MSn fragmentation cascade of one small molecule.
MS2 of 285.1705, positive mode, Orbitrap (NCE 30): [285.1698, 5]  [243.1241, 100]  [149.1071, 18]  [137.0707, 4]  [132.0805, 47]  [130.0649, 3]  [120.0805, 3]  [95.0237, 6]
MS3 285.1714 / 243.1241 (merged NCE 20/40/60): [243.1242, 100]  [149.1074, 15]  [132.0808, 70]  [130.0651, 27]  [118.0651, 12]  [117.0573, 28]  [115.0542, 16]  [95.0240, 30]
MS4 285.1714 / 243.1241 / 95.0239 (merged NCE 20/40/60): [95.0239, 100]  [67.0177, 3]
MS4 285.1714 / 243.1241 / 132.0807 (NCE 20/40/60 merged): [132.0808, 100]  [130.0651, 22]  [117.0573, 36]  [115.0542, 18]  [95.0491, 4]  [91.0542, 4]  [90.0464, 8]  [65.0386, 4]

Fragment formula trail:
C16H21N4O+, minus C3H6 gives C13H15N4O+, minus C9H12N2 gives C4H3N2O+
C16H21N4O+, minus C3H6 gives C13H15N4O+, minus C4H5N3O gives C9H10N+
1. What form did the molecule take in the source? [M+H]+
2. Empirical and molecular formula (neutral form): C16H20N4O
3. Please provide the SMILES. CC(C)n1nccc1C(=O)N1CCCC1c1cccnc1
